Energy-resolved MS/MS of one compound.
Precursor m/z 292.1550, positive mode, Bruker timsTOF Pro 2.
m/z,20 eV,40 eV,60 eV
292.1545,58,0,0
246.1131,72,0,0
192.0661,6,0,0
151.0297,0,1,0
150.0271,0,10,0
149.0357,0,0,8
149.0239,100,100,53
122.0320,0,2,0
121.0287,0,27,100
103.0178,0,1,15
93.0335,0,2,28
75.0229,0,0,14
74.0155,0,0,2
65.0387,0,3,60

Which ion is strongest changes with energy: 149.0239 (C8H5O3+) at the low end, 121.0287 (C7H5O2+) at the high end.
Adduct: [M+H]+
Fragments: 246.1131 C14H16NO3+; 149.0239 C8H5O3+; 121.0287 C7H5O2+; 103.0178 C7H3O+; 93.0335 C6H5O+; 75.0229 C6H3+; 65.0387 C5H5+
Formula: C16H21NO4
Smiles: CCOCC1CCCN(C(=O)c2ccc(C(=O)O)cc2)C1
Name: 4-[3-(ethoxymethyl)piperidine-1-carbonyl]benzoic acid
